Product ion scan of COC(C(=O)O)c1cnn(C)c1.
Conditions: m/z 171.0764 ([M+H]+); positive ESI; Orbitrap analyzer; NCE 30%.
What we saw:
> 30 %: 83.060 [C4H7N2+], 111.055 [C5H7N2O+], 139.050 [C6H7N2O2+]. 5–30 %: 45.033 [C2H5O+], 56.049, 61.028 [C2H5O2+], 68.049, 89.023 [C3H5O3+], 171.076 [C7H11N2O3+]. ≤ 5 %: 42.034, 95.060 [C5H7N2+], 125.071 [C6H9N2O+].
